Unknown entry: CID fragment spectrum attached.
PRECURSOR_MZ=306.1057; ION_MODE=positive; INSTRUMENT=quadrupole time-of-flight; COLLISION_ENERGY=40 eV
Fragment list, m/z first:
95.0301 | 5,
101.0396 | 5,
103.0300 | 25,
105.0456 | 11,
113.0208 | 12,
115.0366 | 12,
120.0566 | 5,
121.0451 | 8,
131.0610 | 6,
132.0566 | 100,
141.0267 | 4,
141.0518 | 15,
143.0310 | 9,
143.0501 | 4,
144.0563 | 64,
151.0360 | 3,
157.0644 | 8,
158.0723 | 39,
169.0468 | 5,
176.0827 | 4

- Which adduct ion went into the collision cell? [M+H]+
- State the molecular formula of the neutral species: C15H13F2N3O2
- Structure, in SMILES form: N#Cc1ccnc(NCC(O)COc2ccc(F)c(F)c2)c1
